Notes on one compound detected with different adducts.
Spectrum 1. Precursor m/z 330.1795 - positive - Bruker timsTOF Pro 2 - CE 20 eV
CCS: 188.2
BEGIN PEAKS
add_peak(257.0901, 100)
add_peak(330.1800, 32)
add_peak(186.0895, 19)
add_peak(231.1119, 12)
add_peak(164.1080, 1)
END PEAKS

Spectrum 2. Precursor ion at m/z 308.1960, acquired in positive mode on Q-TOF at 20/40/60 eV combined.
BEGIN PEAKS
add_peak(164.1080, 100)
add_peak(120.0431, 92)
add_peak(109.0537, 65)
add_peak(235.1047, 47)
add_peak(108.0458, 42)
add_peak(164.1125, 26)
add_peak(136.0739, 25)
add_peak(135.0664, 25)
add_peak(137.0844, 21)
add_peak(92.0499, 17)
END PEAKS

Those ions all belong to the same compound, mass 307.1903 from 330.1795 as [M+Na]+; 307.1887 from 308.1960 as [M+H]+.
Elemental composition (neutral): C16H25N3O3. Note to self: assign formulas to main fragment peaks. from the [M+Na]+ precursor, 257.0901 C12H14N2NaO3+; 231.1119 C13H15N2O2+; 186.0895 C10H13NNaO+. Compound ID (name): 3-tert-butyl-1-{2-[(2-ethoxyphenyl)amino]propanoyl}urea. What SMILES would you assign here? CCOc1ccccc1NC(C)C(=O)NC(=O)NC(C)(C)C.
